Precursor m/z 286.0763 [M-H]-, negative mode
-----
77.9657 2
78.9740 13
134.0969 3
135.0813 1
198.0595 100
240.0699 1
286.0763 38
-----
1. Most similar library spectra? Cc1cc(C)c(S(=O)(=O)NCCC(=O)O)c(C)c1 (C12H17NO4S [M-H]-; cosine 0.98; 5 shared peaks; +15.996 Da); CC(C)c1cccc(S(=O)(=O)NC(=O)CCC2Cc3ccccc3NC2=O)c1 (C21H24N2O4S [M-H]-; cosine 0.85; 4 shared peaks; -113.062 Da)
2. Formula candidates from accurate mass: C14H19Cl2NO (-2.8 ppm), C12H17NO5S (+2.9 ppm), C15H14ClN3O (+3.6 ppm), C18H10FN3 (-8.0 ppm), C8H11ClFN9 (+9.0 ppm); 34 CHNOPSFCl formulas within 10 ppm
3. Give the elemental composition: C12H17NO5S
4. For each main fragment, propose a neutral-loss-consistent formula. 198.0595 C9H12NO2S-; 78.9740 HNO2S-
5. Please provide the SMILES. Cc1cc(C)c(S(=O)(=O)NCC(O)C(=O)O)c(C)c1
6. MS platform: Bruker timsTOF Pro 2
7. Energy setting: 20/40/60 eV combined
8. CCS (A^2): 163.3
